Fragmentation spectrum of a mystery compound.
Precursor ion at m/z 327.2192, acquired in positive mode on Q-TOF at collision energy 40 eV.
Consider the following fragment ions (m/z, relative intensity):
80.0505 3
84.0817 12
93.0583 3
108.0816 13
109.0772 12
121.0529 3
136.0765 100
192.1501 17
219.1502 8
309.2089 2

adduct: [M+H]+
neutral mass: 326.2107
precursor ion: C19H27N4O+
fragments: 219.1502 C13H19N2O+, 192.1501 C11H18N3+, 136.0765 C8H10NO+, 109.0772 C6H9N2+, 108.0816 C7H10N+, 93.0583 C6H7N+, 84.0817 C5H10N+
formula: C19H26N4O
rdbe: 9
groups: amide; aniline nitrogen; pyridine; pyrrolidine
smiles: Cc1cccc(NCC2CCCN2C(=O)c2cc[nH]c2C(C)C)n1
